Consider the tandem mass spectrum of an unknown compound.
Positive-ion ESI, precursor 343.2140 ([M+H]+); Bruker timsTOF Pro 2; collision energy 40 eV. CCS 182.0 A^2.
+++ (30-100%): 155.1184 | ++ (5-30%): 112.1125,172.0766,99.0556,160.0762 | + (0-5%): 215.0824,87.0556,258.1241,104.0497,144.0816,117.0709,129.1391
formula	C19H26N4O2
smiles	O=C(NCCc1coc(-c2ccccc2)n1)NCCN1CCCCC1
